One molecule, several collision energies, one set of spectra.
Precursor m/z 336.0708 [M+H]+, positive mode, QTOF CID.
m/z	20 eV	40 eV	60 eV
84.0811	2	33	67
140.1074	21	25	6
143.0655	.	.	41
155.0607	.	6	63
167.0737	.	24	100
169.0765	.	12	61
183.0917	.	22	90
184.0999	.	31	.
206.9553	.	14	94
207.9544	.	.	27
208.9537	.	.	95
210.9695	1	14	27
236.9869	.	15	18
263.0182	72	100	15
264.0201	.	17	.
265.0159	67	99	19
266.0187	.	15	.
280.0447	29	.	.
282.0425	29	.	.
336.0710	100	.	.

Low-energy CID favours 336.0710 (C15H19BrN3O+), whereas high-energy CID favours 167.0737 (C12H9N+).
FORMULA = C15H18BrN3O
SMILES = CCC(=O)NC1CCCN(c2ccc(Br)cc2C#N)C1
